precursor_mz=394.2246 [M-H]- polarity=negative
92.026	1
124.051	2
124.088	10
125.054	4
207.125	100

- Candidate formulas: C22H29N5O2 (-0.6 ppm), C19H35F2NO3S (+3.3 ppm), C19H39ClNO3P (-9.4 ppm); 37 CHNOPSFCl formulas within 10 ppm
- What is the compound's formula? C22H29N5O2
- Fragment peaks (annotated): 207.125 C10H15N4O-, 124.088 C6H10N3-
- Functional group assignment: methoxy; urea; benzene ring; piperidine; pyrimidine
- Assigned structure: COc1ccnc(NC2CCN(C(=O)NC(c3ccccc3)C3CCC3)CC2)n1
- Instrument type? Bruker timsTOF Pro 2
- Energy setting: stepped 20/40/60 eV
- Collision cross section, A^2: 207.6
